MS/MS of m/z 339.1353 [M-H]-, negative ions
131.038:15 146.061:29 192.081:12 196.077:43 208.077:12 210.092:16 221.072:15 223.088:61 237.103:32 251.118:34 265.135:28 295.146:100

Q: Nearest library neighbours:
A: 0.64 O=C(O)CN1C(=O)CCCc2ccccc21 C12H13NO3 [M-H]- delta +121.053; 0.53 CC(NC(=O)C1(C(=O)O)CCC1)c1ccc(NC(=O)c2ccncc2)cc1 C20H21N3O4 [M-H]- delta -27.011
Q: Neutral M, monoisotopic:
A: 340.1423
Q: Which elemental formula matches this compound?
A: C19H20N2O4
Q: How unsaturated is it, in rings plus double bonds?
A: 11
Q: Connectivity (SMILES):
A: O=C(O)c1cccc(C(=O)Nc2ccccc2CN2CCOCC2)c1
Q: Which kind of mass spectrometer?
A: Bruker timsTOF Pro 2
Q: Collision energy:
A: 40 eV
Q: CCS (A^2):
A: 181.4
